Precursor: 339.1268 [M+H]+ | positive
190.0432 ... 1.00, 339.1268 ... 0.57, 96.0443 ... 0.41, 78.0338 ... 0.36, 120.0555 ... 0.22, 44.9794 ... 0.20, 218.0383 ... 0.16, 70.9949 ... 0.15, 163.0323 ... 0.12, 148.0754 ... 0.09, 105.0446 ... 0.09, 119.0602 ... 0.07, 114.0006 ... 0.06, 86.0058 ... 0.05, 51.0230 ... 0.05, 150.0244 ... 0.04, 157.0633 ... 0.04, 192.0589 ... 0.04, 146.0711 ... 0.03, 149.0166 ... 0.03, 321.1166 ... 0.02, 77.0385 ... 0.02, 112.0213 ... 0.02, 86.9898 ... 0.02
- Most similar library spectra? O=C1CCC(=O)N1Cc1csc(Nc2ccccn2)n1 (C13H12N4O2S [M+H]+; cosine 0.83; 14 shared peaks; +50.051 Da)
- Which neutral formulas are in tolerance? C10H19F5N4OS (-1.3 ppm), C18H18N4OS (-1.8 ppm), C17H22O5S (+2.2 ppm), C11H20F5N2O2P (+3.7 ppm), C18H15FN4O2 (+4.8 ppm); 33 CHNOPSFCl formulas within 5 ppm
- Deduce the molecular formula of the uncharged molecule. C18H18N4OS
- Best-matching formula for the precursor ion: C18H19N4OS+
- Fragment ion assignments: 218.0383 C10H8N3OS+, 192.0589 C9H10N3S+, 190.0432 C9H8N3S+, 148.0754 C9H10NO+, 86.0058 C3H4NS+, 78.0338 C5H4N+
- Translate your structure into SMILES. CCc1ccccc1NC(=O)Cc1csc(Nc2ccccn2)n1
- Which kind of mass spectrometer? Orbitrap ID-X, MSn scans merged into one pseudo-MS2
- Which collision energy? NCE 20/30/40/60 merged
